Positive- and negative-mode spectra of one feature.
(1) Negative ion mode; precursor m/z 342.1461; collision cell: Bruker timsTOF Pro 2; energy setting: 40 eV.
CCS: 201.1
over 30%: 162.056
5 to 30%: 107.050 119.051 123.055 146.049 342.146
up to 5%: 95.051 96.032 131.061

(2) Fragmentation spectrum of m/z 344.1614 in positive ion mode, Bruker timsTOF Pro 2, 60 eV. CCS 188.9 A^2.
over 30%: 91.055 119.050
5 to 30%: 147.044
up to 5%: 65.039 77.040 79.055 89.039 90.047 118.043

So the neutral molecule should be 343.1534 from 342.1461 as [M-H]-; 343.1541 from 344.1614 as [M+H]+.
{"formula": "C18H21N3O4", "fragments": "from the [M-H]- precursor, 162.056 C9H8NO2-, 146.049 C8H6N2O-, 123.055 C6H7N2O-, 119.051 C8H7O-, 107.050 C7H7O-", "smiles": "n1c(C)noc1C1CC(O)C(CNC(=O)c2ccc3c(c2)COC3)C1"}
